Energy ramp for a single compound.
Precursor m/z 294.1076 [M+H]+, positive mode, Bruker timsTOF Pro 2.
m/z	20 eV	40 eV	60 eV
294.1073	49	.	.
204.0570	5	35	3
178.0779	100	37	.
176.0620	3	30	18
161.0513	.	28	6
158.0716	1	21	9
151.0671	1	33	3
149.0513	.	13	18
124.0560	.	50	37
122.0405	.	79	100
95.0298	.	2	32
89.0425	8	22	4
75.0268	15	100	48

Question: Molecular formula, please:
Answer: C14H16FN3OS
Question: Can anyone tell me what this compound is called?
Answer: N-[1-(2-fluorophenyl)-1H-pyrazol-4-yl]-3-(methylsulfanyl)butanamide
Question: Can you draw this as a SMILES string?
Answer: CSC(C)CC(=O)Nc1cnn(-c2ccccc2F)c1
